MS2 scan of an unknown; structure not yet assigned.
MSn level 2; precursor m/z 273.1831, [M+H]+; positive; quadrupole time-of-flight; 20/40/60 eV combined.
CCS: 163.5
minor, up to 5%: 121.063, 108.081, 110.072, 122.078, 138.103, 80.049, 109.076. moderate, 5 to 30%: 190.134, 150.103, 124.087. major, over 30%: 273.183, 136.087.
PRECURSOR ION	C14H21N6+
FORMULA	C14H20N6
SMILES	Cc1nc(C)c(C)c(N2CCC(c3nncn3C)C2)n1
